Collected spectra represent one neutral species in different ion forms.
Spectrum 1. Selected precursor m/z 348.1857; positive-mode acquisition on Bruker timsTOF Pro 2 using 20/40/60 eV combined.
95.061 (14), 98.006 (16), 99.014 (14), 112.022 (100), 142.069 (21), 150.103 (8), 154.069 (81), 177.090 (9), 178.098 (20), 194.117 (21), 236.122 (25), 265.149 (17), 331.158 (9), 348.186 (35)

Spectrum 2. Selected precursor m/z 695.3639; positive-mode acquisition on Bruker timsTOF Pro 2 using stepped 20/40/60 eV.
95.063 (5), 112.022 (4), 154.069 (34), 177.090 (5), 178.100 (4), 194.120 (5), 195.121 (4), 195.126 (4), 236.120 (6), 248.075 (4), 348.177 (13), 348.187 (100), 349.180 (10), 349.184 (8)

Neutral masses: 347.1784 from 348.1857 as [M+H]+, 347.1783 from 695.3639 as [2M+H]+.
Formula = C17H25N5OS
Fragments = from the [M+H]+ precursor, 236.122 C12H18N3S+, 194.117 C9H14N4O+, 154.069 C8H12NS+, 142.069 C7H12NS+, 112.022 C5H6NS+
Smiles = CC(C)Cc1ncc(CNC2CCC(=O)NC2c2cnn(C)c2)s1
Name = (5R,6S)-6-(1-methyl-1H-pyrazol-4-yl)-5-({[2-(2-methylpropyl)-1,3-thiazol-5-yl]methyl}amino)piperidin-2-one
